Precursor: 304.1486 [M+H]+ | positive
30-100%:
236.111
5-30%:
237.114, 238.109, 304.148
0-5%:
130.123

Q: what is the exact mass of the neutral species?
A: 303.1405
Q: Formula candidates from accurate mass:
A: C10H20F3N3O4 (+2.4 ppm), C16H21N3OS (+2.6 ppm), C11H21F4N3S (+6.9 ppm), C18H22ClNO (+7.7 ppm), C9H18FN9S (+7.7 ppm); 29 CHNOPSFCl formulas within 10 ppm
Q: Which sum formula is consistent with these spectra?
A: C16H21N3OS
Q: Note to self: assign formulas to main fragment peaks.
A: 236.111 C13H18NOS+
Q: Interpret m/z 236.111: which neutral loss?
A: C3H4N2
Q: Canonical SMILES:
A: CCC1CCc2sc(C(=O)NCCn3ccnc3)cc2C1
Q: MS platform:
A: Bruker timsTOF Pro 2
Q: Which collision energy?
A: 20 eV
Q: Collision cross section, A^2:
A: 180.2
